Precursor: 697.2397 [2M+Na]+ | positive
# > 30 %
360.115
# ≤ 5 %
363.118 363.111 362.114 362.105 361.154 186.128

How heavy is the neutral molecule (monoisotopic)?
337.1249
Based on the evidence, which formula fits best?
C19H19N3OS
Exercise: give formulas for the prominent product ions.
360.115 C19H19N3NaOS+
Name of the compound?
8-{4-[(thiophen-2-yl)methyl]piperazine-1-carbonyl}quinoline
Inferred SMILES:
O=C(c1cccc2cccnc12)N1CCN(Cc2cccs2)CC1
Instrument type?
Bruker timsTOF Pro 2
Energy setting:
60 eV
CCS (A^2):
268.4
